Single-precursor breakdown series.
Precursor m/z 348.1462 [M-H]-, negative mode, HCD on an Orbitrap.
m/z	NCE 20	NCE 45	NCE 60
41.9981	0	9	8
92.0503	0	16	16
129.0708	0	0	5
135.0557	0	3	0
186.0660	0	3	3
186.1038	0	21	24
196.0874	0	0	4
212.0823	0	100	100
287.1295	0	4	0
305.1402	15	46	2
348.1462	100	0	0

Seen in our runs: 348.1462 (C19H18N5O2-) tops the low-energy scan, 212.0823 (C12H10N3O-) tops the high-energy scan.
Q: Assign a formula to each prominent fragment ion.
305.1402 C18H17N4O-; 212.0823 C12H10N3O-; 186.1038 C11H12N3-; 92.0503 C6H6N-
Which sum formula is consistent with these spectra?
C19H19N5O2
What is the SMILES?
Cc1cc(C)cc(-c2cc(NC(=O)c3ccc(NC(N)=O)cc3)n[nH]2)c1
